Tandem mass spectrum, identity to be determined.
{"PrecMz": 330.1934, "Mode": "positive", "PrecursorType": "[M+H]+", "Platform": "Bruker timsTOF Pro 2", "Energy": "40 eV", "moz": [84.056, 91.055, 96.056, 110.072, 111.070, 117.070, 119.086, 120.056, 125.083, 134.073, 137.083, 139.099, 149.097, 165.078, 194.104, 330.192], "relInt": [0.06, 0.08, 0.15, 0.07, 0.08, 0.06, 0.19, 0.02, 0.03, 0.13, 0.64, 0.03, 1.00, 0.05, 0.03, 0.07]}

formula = C17H23N5O2
name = N-[2-(2-methoxy-5-methylphenyl)ethyl]-3-methyl-5H,6H,7H,8H-[1,2,4]triazolo[4,3-a]pyrazine-6-carboxamide
smiles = COc1ccc(C)cc1CCNC(=O)C1Cn2c(C)nnc2CN1
